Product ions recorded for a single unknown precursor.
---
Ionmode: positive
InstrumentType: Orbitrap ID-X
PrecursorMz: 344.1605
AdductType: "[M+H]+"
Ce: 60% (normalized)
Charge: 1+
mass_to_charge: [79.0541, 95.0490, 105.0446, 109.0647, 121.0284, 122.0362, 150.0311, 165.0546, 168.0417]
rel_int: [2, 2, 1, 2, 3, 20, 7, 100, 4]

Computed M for [M+H]+: 344.1605 - 1.0073 = 343.1532
Within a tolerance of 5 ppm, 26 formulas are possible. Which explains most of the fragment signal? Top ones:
C18H21N3O4 +0.1 ppm, 100%
C13H22ClN7O2 +2.5 ppm, 97%
C12H22N7O3P +3.1 ppm, 97%
C15H22FN3O5 -3.3 ppm, 100%
C16H26NO5P -4.8 ppm, 99%
Parsimony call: C18H21N3O4 (+0.1 ppm, RDBE 10) beats C15H22FN3O5, which covers the fragments equally but needs more heteroatom kinds.
Assigned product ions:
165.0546 C9H9O3+, loss of C9H13N3O
150.0311 C8H6O3+, loss of C10H16N3O
122.0362 C7H6O2+, loss of C11H16N3O2
The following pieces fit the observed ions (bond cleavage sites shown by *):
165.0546 *C(=O)c1cccc(OC)c1OC
Verdict: COc1cccc(C(=O)N2CCCC(Oc3cccnn3)C2)c1OC (formula C18H21N3O4).
